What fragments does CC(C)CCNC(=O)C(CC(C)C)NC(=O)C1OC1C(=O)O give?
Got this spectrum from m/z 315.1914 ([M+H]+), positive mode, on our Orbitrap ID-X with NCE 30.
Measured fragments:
(69.070,10) [C5H9+],(71.012,4) [C3H3O2+],(71.085,11) [C5H11+],(86.096,16) [C5H12N+],(88.112,100) [C5H14N+],(89.023,4) [C3H5O3+],(132.029,19) [C4H6NO4+],(144.029,8) [C5H6NO4+],(156.175,2) [C10H22N+],(172.097,2) [C8H14NO3+],(200.092,49) [C9H14NO4+],(315.193,2) [C15H27N2O5+]
